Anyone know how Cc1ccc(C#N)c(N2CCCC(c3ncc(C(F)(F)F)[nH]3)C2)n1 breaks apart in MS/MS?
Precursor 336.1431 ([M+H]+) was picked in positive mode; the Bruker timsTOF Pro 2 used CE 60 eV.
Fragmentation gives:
[117.046,45][C7H5N2+]  [132.069,42]  [143.046,58]  [149.033,39][C5H4F3N2+]  [163.067,59][C9H8FN2+]  [168.053,82]  [183.076,100][C9H9F2N2+]  [187.049,74][C8H6F3N2+]
